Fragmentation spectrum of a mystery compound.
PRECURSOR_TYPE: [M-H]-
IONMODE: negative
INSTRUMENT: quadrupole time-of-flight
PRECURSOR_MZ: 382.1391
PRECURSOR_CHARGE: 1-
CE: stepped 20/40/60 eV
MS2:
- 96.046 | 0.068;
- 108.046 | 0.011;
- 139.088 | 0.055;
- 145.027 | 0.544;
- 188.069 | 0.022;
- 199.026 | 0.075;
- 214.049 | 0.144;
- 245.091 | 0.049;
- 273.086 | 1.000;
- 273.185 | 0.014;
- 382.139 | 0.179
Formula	C18H20F3N3O3
Name	N-[(3,5-dimethyl-1,2-oxazol-4-yl)methyl]-N-methyl-N'-{1-[3-(trifluoromethyl)phenyl]ethyl}ethanediamide
Smiles	Cc1noc(C)c1CN(C)C(=O)C(=O)NC(C)c1cccc(C(F)(F)F)c1
